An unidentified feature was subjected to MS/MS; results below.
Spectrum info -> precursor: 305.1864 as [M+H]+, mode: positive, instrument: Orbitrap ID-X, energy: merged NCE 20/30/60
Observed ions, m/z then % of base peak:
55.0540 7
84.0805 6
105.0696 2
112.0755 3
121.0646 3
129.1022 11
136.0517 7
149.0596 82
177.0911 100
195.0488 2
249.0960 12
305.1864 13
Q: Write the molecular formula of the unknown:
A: C17H24N2O3
Q: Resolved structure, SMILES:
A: CCC(NC(=O)C1CCCNC1)c1ccc2c(c1)OCCO2
